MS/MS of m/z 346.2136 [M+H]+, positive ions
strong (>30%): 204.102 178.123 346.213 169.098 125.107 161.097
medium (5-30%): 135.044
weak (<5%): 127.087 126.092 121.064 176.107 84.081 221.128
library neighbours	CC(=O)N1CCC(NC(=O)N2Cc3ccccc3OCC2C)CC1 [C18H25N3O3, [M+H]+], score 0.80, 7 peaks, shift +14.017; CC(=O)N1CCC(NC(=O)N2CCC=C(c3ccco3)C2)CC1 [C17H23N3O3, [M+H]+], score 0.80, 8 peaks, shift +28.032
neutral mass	345.2052
candidate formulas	C19H27N3O3 (+3.1 ppm), C12H24FN9O2 (+7.6 ppm), C16H29ClFN5 (-9.4 ppm); 26 CHNOPSFCl formulas within 10 ppm
formula	C19H27N3O3
name	N-(1-acetylpiperidin-4-yl)-3-(4-methoxyphenyl)pyrrolidine-1-carboxamide
smiles	COc1ccc(C2CCN(C(=O)NC3CCN(C(C)=O)CC3)C2)cc1
instrument	Bruker timsTOF Pro 2
collision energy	20 eV
ccs	186.0
